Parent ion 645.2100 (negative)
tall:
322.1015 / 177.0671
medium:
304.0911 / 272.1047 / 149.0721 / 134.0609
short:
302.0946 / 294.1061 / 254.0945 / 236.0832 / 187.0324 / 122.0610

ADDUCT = [2M-H]-
FORMULA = C15H15F2N3O3
GROUPS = amide; pyridine
SMILES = c1[nH]c(CNC(=O)c2ccc(OC(F)F)cn2)c(C)c(=O)c1C
INSTRUMENT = Bruker timsTOF Pro 2
COLLISION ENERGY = 60 eV
CCS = 225.8
